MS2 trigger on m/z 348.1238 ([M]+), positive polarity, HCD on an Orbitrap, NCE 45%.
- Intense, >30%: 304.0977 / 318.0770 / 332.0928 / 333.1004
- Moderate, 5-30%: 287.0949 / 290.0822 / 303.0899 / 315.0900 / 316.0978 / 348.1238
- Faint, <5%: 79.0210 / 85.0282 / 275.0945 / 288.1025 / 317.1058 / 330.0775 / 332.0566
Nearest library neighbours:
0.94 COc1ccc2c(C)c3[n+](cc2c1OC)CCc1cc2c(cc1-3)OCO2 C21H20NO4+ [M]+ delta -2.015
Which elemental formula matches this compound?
C21H18NO4+
What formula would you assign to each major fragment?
333.1004 C20H15NO4+; 332.0928 C20H14NO4+; 318.0770 C19H12NO4+; 304.0977 C19H14NO3+; 290.0822 C18H12NO3+
What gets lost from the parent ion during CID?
CH3 (a methyl radical) to 333.1004
Which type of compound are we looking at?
Alkaloids and derivatives > Benzophenanthridine alkaloids > Quaternary benzophenanthridine alkaloids
Which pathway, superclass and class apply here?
Alkaloids > Tyrosine alkaloids > Isoquinoline alkaloids
Elucidated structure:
c1cc(OC)c(OC)c2c[n+](C)c3c4cc5c(cc4ccc3c12)OCO5
Which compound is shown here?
chelerythrine
Organism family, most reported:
Papaveraceae
